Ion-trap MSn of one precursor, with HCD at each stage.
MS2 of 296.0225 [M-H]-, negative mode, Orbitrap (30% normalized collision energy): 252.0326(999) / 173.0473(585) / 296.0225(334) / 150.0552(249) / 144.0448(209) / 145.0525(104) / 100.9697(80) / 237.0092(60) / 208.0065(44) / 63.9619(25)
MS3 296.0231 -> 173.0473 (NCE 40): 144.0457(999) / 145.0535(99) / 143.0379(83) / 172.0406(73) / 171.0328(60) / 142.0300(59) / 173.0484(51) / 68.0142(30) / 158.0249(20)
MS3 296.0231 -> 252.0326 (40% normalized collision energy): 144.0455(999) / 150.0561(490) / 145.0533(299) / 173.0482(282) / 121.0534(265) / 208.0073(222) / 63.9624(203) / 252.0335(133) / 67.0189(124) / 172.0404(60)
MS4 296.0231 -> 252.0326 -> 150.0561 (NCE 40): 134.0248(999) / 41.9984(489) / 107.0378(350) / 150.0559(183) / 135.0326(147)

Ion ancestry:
C12H10NO6S- -(CO2)-> C11H10NO4S- -(C3H2O2S)-> C8H8NO2-
{"formula": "C12H11NO6S", "smiles": "COc1ccc(C(=O)O)c(NS(=O)(=O)c2ccoc2)c1", "name": "2-(furan-3-sulfonamido)-4-methoxybenzoic acid"}
